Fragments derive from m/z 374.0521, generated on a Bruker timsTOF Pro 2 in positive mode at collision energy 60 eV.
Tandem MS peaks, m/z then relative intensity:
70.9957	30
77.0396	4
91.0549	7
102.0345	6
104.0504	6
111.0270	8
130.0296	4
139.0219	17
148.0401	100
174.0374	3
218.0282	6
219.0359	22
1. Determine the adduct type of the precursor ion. [M+H]+
2. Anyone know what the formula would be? C18H15NO4S2
3. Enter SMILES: Cc1ccc(S(=O)(=O)Cc2csc(-c3cccc(C(=O)O)c3)n2)cc1
4. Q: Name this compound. 3-{4-[(4-methylbenzenesulfonyl)methyl]-1,3-thiazol-2-yl}benzoic acid
